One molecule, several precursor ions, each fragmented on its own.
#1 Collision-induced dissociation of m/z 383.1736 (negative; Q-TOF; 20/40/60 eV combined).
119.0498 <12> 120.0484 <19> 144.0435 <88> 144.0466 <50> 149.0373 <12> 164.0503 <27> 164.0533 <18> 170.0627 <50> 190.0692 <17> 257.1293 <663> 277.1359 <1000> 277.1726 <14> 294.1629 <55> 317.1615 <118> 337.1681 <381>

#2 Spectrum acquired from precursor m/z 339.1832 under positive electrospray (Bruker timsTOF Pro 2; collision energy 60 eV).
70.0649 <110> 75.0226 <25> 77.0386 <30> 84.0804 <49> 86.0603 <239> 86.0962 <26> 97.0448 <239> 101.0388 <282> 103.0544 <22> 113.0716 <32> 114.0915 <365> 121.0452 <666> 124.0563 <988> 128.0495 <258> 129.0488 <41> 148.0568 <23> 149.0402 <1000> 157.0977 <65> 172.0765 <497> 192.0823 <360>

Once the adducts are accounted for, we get 338.1754 from 383.1736 as [M+HCOO]-, 338.1759 from 339.1832 as [M+H]+.
formula	C16H23FN4O3
fragments	from the [M+H]+ precursor, 192.0823 C11H11FNO+; 149.0402 C9H6FO+; 124.0563 C7H7FN+; 121.0452 C8H6F+; 114.0915 C6H12NO+
smiles	C1CN(CCNC(=O)CC(NC(N)=O)c2ccccc2F)CCO1
